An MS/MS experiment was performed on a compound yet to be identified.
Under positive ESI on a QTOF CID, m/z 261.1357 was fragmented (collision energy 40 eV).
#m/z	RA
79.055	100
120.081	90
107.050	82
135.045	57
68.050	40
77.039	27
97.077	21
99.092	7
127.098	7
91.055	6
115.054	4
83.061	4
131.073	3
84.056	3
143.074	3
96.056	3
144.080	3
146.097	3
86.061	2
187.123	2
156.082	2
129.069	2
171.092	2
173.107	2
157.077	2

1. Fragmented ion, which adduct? [M+H]+
2. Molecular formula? C13H16N4O2
3. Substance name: 2-{methyl[(1-methyl-1H-1,2,3-triazol-4-yl)methyl]amino}-2-phenylacetic acid
4. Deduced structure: CN(Cc1cn(C)nn1)C(C(=O)O)c1ccccc1
